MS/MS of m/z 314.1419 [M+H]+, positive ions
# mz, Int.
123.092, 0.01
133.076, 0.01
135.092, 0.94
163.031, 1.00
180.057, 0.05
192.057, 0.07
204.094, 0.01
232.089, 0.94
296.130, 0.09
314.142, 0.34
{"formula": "C16H16FN5O", "fragments": "296.130 C16H15FN5+, 232.089 C12H11FN3O+, 192.057 C9H7FN3O+, 180.057 C8H7FN3O+, 163.031 C8H4FN2O+", "name": "6-fluoro-4-[2-(1-methyl-1H-pyrazol-4-yl)pyrrolidine-1-carbonyl]-1H-1,3-benzodiazole", "smiles": "Cn1cc(C2CCCN2C(=O)c2cc(F)cc3[nH]cnc23)cn1", "instrument": "Bruker timsTOF Pro 2", "collision_energy": "20 eV", "ccs": "170.3"}
